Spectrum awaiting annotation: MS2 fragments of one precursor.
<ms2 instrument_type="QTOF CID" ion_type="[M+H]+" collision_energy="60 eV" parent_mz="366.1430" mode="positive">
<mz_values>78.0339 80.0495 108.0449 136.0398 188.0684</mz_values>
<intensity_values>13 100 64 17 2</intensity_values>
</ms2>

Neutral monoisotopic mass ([M+H]+): 366.1430 - 1.0073 = 365.1357 Da
Of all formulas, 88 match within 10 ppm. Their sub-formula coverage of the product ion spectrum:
C11H18F3N9S -0.2 ppm, 100%
C18H18F3N3O2 +1.7 ppm, 100%
C16H15N9O2 +2.3 ppm, 100%
Coverage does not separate C18H18F3N3O2 from C16H15N9O2; the formula is C18H18F3N3O2 (+1.7 ppm, RDBE 10).
Observed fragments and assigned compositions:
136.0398 C7H6NO2+, loss of C11H13F3N2
108.0449 C6H6NO+, loss of C12H13F3N2O
80.0495 C5H6N+, loss of C13H13F3N2O2
78.0339 C5H4N+, loss of C13H15F3N2O2
Portions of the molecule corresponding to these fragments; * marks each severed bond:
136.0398 *C(=O)Cn1ccccc1=O
108.0449 *Cn1ccccc1=O
Formula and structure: C18H18F3N3O2; O=C(Cn1ccccc1=O)N1CCN(c2cccc(C(F)(F)F)c2)CC1
